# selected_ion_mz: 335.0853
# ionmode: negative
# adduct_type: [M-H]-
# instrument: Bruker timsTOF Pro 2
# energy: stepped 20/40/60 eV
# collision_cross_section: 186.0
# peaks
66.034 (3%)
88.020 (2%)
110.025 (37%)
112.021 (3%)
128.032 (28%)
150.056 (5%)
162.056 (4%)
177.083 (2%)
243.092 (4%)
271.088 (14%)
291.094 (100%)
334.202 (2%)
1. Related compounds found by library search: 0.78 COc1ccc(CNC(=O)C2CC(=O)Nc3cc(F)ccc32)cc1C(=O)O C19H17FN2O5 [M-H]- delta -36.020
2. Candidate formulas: C16H14F2N2O4 (+1.2 ppm), C14H19F2O5P (-3.7 ppm), C13H18F2N2O4S (-8.8 ppm); 95 CHNOPSFCl formulas within 10 ppm
3. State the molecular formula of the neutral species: C16H14F2N2O4
4. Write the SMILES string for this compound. O=C(O)c1ccc(C(=O)NC2CCN(c3c(F)cccc3F)C2)o1
